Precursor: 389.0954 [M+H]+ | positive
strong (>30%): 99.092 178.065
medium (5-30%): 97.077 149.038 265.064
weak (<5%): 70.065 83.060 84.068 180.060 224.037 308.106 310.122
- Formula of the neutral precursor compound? C14H20N4O5S2
- Any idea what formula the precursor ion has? C14H21N4O5S2+
- Fragmentation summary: 310.122 C14H20N3O3S+, 149.038 C4H9N2O2S+, 99.092 C5H11N2+, 97.077 C5H9N2+, 70.065 C4H8N+
- RDB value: 7
- Candidate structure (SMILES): C1CN(Cc2nc3cc(S(=O)(=O)CC)ccc3o2)CCN1S(N)(=O)=O
- Instrument: Bruker timsTOF Pro 2
- Energy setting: 40 eV
- CCS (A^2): 195.8
